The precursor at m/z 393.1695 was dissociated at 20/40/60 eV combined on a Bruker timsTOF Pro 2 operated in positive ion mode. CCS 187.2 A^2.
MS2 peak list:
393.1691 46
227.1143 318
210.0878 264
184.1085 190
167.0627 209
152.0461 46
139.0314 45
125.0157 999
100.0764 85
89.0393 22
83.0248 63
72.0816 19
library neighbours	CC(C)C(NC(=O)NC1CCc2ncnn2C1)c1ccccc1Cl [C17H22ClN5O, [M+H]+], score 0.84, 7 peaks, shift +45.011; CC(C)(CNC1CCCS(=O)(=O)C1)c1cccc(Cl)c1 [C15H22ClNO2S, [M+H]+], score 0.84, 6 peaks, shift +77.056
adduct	[M+H]+
candidate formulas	C19H25ClN4O3 (+1.8 ppm), C15H26F5N2O2P (-7.6 ppm), C15H21ClN10O (+8.6 ppm), C18H30FO4PS (+9.1 ppm); 129 CHNOPSFCl formulas within 10 ppm
formula	C19H25ClN4O3
fragments	227.1143 C9H15N4O3+; 210.0878 C9H12N3O3+; 184.1085 C8H14N3O2+; 167.0627 C10H12Cl+; 152.0461 C6H6N3O2+; 125.0157 C7H6Cl+; 100.0764 C5H10NO+; 83.0248 C3H3N2O+
diagnostic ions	125.0157 = chlorobenzyl, 100.0764 = methylene-morpholinium
smiles	C(=O)(NC(c1ccccc1Cl)C(C)C)N1CC(C)OC(c2nc(C)no2)C1
